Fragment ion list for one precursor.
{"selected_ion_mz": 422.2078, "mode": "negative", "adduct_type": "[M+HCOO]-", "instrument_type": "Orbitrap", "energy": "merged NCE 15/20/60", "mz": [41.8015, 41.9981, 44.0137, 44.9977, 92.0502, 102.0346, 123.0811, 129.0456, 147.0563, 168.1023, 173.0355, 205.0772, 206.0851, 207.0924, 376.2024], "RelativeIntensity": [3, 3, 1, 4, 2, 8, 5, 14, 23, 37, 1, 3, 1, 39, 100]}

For [M+HCOO]- the neutral molecule weighs 422.2078 - 44.9982 = 377.2096.
Of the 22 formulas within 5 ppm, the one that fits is C23H27N3O2 (-1.9 ppm, RDBE 12).
Key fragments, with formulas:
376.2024 C23H26N3O2-, loss of formic acid from the adduct (CH2O2)
207.0924 C14H11N2-, loss of C10H17NO4
205.0772 C14H9N2-, loss of C10H19NO4
168.1023 C9H14NO2-, loss of C15H14N2O2
129.0456 C8H5N2-, loss of C16H23NO4
123.0811 C8H11O-, loss of C16H17N3O3
102.0346 C7H4N-, loss of C17H24N2O4
41.9981 CNO-, loss of C23H28N2O3; cyanate
Product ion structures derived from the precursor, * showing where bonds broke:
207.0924 *C(c1ccccc1)n1cnc2ccccc21
205.0772 *C(c1ccccc1)n1cnc2ccccc21
168.1023 *C(=O)NC1CCCCCC1CO
129.0456 *C(*)n1cnc2ccccc21
This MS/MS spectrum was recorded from c1cccc2ncn(C(C(=O)NC3CCCCCC3CO)c3ccccc3)c12, which has the formula C23H27N3O2.
